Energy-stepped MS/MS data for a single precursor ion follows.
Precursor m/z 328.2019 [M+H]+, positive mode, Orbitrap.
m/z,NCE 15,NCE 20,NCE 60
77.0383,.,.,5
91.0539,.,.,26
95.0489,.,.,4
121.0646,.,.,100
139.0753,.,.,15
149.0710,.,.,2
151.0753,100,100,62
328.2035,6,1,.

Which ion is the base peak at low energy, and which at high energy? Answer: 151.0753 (C9H11O2+) and 121.0646 (C8H9O+), respectively.
Which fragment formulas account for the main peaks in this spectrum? 151.0753 C9H11O2+, 139.0753 C8H11O2+, 121.0646 C8H9O+, 91.0539 C7H7+. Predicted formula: C19H25N3O2. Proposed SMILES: COc1ccc(CN2CCN(Cc3ccncc3)CC2)c(OC)c1. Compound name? 1-(2,4-dimethoxybenzyl)-4-(pyridin-4-ylmethyl)piperazine.
